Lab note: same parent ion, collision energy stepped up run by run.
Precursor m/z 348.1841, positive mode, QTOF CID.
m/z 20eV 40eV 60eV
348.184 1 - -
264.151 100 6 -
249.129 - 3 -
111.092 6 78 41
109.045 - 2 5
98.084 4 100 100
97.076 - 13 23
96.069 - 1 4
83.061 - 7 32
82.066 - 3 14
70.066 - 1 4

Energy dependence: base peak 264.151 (C14H19FN3O+) at low CE -> 98.084 (C5H10N2+) at high CE.
Adduct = [M+H]+
Fragments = 264.151 C14H19FN3O+, 111.092 C6H11N2+, 98.084 C5H10N2+, 97.076 C5H9N2+, 83.061 C4H7N2+, 82.066 C5H8N+
Formula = C17H22FN5O2
Smiles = Cc1noc(C2CN(CC(=O)NCc3ccccc3F)CCN2C)n1
